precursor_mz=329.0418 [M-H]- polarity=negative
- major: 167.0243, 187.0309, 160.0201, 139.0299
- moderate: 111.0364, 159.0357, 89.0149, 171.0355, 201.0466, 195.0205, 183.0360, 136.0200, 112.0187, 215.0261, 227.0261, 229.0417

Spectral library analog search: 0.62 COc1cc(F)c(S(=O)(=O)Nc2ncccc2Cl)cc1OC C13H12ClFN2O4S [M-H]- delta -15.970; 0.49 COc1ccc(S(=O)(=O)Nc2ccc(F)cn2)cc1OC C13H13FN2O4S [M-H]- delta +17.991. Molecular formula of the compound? C13H12F2N2O4S. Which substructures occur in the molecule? methoxy; sulfonamide; benzene ring; pyridine; aryl fluoride. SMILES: c1c(OC)c(OC)cc(F)c1S(=O)(=O)Nc1ccc(F)cn1. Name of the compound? 2-fluoro-N-(5-fluoropyridin-2-yl)-4,5-dimethoxybenzene-1-sulfonamide. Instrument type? Bruker timsTOF Pro 2. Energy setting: 60 eV. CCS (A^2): 243.4.
